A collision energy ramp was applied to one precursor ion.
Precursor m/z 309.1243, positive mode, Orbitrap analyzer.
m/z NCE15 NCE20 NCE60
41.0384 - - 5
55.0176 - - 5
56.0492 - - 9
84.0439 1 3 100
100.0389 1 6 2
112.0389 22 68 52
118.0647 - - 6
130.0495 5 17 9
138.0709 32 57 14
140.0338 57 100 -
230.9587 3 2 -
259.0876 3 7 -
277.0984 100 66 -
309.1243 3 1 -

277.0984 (C14H14FN2O3+) dominates at low energy and 84.0439 (C4H6NO+) at high energy.
Question: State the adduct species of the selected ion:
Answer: [M+H]+
Question: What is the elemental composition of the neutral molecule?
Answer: C15H17FN2O4
Question: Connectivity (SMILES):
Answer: COC(CNC(=O)CN1C(=O)CCC1=O)c1cccc(F)c1
